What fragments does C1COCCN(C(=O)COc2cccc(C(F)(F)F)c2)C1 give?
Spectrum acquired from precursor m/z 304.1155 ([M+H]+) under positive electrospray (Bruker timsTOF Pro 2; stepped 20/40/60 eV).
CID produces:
(86.0609 63) = C4H8NO+
(100.0763 76) = C5H10NO+
(114.0921 145) = C6H12NO+
(127.0359 133) = C7H5F2+
(145.0265 464) = C7H4F3+
(175.0372 201) = C8H6F3O+
(284.1099 96) = C14H16F2NO3+
(304.1165 999) = C14H17F3NO3+
CCS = 168.3
